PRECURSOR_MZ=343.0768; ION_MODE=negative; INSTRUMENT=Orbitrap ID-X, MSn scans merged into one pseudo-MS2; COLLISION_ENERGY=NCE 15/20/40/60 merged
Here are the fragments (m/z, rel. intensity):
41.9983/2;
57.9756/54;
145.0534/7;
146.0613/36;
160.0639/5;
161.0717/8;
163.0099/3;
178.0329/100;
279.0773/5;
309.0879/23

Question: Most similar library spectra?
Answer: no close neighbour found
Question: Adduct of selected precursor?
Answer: [M-H]-
Question: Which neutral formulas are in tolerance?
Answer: C10H22ClN4O3PS (+0.6 ppm), C15H21O5PS (-1.9 ppm), C17H16N2O4S (+2.9 ppm); 48 CHNOPSFCl formulas within 5 ppm
Question: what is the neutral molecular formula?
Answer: C17H16N2O4S
Question: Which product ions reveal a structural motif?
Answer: 41.9983 = cyanate
Question: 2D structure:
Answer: Cc1cc(C)c(O)c(NC(=S)NC(=O)c2ccc3c(c2)OCO3)c1
Question: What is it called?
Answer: N-[(2-hydroxy-3,5-dimethylphenyl)carbamothioyl]-1,3-benzodioxole-5-carboxamide
